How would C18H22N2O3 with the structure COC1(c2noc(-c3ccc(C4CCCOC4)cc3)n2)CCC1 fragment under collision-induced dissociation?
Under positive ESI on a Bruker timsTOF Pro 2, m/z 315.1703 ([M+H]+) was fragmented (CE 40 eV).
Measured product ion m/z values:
- over 30%: 189.092
- 5 to 30%: 283.144 / 211.087 / 145.065 / 131.050 / 105.034 / 85.065
- up to 5%: 237.103 / 199.087 / 188.108 / 184.064 / 159.081 / 157.065 / 144.058 / 128.063 / 119.050 / 91.055
